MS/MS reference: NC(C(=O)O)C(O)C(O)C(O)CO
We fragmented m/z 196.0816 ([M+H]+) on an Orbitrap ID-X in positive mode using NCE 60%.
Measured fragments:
- DOMINANT: 44.050, 60.044, 68.050, 72.044, 74.024, 86.004
- INTERMEDIATE: 42.034, 43.018, 45.034, 55.018, 57.034, 58.029, 61.029, 69.034, 70.029, 84.044, 85.029, 96.045, 114.055
